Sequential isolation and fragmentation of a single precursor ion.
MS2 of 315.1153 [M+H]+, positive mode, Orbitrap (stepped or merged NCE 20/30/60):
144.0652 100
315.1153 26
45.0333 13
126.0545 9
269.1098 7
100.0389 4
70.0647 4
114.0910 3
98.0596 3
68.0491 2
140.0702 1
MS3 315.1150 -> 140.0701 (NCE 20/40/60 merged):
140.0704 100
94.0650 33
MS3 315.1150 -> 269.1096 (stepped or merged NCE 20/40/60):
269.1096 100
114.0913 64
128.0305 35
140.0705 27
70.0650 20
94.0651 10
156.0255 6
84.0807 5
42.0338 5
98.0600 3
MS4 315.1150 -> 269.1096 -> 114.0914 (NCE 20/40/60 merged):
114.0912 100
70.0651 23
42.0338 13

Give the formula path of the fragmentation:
C14H17F2N2O4+ -(C7H7F2NO2)-> C7H10NO2+
C14H17F2N2O4+ -(CH2O2)-> C13H15F2N2O2+ -(C7H3F2NO)-> C6H12NO+
{"formula": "C14H16F2N2O4", "smiles": "C1CN(C(CC(=O)Nc2ccc(F)cc2F)C(=O)O)CCO1", "name": "4-((2,4-difluorophenyl)amino)-2-morpholino-4-oxobutanoic acid"}
